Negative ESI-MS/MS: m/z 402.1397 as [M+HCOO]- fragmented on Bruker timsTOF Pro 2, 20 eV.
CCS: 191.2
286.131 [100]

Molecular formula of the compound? C15H18F3N5O2. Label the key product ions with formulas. 286.131 C14H16N5O2-. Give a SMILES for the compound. c1c(-c2nn(CC)cc2C(=O)N2CCC(O)(C(F)(F)F)C2)cnn1C.
